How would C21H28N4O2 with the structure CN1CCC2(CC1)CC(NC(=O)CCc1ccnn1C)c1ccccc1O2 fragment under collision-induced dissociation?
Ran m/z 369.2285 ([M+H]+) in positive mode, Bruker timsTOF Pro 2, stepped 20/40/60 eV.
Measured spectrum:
ion at 70.0651, 4 | ion at 95.0607, 6 | ion at 112.1124, 13 | ion at 122.0605, 21 | ion at 145.0653, 6 |
ion at 216.1387, 36 | ion at 258.1240, 5 | ion at 369.2292, 100
CCS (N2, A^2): 182.1
